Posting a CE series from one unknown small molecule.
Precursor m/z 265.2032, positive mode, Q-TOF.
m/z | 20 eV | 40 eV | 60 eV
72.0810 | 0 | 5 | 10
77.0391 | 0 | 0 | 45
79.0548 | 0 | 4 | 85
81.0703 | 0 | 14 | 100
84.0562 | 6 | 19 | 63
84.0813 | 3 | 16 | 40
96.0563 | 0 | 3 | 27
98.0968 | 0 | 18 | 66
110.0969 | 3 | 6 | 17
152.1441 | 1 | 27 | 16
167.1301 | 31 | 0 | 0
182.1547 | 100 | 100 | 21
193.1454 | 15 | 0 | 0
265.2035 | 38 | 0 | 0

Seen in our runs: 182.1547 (C11H20NO+) tops the low-energy scan, 81.0703 (C6H9+) tops the high-energy scan.
Q: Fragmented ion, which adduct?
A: [M+H]+
Q: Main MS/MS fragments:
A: 193.1454 C10H17N4+; 182.1547 C11H20NO+; 167.1301 C8H15N4+; 152.1441 C10H18N+; 110.0969 C7H12N+; 98.0968 C6H12N+; 96.0563 C4H6N3+; 84.0813 C5H10N+
Q: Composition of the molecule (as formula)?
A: C14H24N4O
Q: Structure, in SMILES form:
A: Cn1ncnc1CN1CC(C)(C)OC2(CCCC2)C1
